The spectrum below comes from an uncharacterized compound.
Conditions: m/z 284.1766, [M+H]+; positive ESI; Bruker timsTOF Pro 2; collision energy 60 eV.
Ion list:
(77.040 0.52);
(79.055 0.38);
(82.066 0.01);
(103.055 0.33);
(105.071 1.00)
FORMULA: C17H21N3O
GROUPS: tertiary amine; benzene ring; piperidine
SMILES: Cc1cccc(CN2CCC(Oc3cnccn3)CC2)c1
NAME: 2-({1-[(3-methylphenyl)methyl]piperidin-4-yl}oxy)pyrazine
